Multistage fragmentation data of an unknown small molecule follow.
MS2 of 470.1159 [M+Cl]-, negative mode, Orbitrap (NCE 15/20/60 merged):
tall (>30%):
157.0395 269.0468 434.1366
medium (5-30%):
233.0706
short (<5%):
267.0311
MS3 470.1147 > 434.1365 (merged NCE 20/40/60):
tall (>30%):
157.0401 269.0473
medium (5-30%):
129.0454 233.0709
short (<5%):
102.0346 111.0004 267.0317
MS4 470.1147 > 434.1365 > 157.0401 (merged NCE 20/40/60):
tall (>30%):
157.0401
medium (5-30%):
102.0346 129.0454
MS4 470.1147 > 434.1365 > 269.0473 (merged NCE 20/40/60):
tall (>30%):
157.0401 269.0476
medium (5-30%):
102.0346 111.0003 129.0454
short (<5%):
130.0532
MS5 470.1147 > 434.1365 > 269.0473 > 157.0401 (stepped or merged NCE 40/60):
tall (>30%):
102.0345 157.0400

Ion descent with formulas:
C23H22Cl2N5O2- -(ClH)-> C23H21ClN5O2- -(C14H16ClN3O)-> C9H5N2O-
formula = C23H22ClN5O2
smiles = Cc1nn(C)c(C)c1CNC(=O)c1[nH]c2ccccc2c1NC(=O)c1ccc(Cl)cc1
